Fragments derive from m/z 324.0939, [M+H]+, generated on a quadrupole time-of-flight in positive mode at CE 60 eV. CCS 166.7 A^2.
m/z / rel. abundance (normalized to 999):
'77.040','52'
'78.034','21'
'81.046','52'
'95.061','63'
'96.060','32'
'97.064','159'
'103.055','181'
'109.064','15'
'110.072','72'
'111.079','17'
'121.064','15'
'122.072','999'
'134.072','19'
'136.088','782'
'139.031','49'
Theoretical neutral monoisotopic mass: 323.0859
Assign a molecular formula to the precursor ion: C15H19ClN3OS+
For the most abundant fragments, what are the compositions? 136.088 C7H10N3+, 122.072 C6H8N3+, 103.055 C8H7+
m/z 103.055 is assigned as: C8H7+
To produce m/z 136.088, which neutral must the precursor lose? C8H9ClOS
Is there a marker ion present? 77.040 = phenyl
What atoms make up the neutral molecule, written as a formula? C15H18ClN3OS
What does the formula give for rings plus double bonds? 8
Substructure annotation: benzene ring, aryl chloride
Give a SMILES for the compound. Cc1nnc(CS(=O)C(C)c2ccc(Cl)cc2)n1C1CC1
